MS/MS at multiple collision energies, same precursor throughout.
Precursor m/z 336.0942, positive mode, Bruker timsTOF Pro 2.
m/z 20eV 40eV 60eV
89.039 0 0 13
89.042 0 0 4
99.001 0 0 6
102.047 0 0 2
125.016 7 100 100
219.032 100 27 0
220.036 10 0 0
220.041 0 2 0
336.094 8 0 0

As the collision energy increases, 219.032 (C11H8ClN2O+) gives way to 125.016 (C7H6Cl+) as the dominant ion.
{"adduct": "[M+H]+", "fragments": "219.032 C11H8ClN2O+, 125.016 C7H6Cl+, 89.039 C7H5+", "formula": "C16H18ClN3OS", "smiles": "C(c1ccccc1Cl)n1cc(C(=O)NC2CCSCC2)cn1"}
